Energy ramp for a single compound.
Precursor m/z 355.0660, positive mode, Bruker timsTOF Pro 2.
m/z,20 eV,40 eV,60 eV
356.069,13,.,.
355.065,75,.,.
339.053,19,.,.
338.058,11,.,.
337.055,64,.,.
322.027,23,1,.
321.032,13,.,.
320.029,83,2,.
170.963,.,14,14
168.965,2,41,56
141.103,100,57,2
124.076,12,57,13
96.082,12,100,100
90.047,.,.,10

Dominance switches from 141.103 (C7H13N2O+) to 96.082 (C6H10N+) across the collision energy range.
Adduct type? [M+H]+. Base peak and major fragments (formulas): 337.055 C15H18BrN2O2+, 320.029 C15H15BrNO2+, 168.965 C7H6Br+, 141.103 C7H13N2O+, 124.076 C7H10NO+, 96.082 C6H10N+, 90.047 C7H6+. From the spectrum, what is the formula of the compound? C15H19BrN2O3. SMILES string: C(C(=O)N1CCCC(O)(CC(N)=O)C1)c1cccc(Br)c1.
